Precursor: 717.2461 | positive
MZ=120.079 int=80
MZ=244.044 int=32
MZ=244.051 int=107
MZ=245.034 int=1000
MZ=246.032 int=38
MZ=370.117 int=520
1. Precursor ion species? [2M+Na]+
2. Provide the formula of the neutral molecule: C17H18FN3O4
3. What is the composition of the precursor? C34H36F2N6NaO8+
4. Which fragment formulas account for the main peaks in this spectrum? 244.051 C12H7FN3O2+; 120.079 C6H11NNa+
5. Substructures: carboxylic acid, amide, benzene ring, pyrimidine, aryl fluoride
6. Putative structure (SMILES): O=C(Cn1cnc2ccc(F)cc2c1=O)NC1(C(=O)O)CCCCC1
7. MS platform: Bruker timsTOF Pro 2
8. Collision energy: 60 eV
9. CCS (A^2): 250.1
